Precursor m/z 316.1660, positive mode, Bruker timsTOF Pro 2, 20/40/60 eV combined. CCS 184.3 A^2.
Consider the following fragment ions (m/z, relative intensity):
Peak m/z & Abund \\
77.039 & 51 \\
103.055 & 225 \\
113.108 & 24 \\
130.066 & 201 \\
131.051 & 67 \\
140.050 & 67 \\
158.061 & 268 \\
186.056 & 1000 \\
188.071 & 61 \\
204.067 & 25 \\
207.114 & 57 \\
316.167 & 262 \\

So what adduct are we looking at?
[M+H]+
Anyone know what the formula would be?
C17H21N3O3
Substructures:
amide; alcohol; tertiary amine; pyridine; piperazine; furan
Structural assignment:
C(CO)N1CCN(C(=O)c2ccc(-c3ccco3)nc2C)CC1
